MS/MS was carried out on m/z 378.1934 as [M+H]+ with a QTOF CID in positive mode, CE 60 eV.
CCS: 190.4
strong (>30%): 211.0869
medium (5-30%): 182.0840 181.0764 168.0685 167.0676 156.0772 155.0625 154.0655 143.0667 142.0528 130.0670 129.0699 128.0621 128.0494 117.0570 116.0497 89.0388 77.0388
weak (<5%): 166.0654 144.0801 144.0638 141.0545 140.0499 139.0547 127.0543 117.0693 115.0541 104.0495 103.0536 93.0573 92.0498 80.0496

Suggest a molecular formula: C21H23N5O2. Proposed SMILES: C1(c2nc(C)no2)CCCN(C(=O)c2cc(C3CC3)nn2-c2ccccc2)C1.
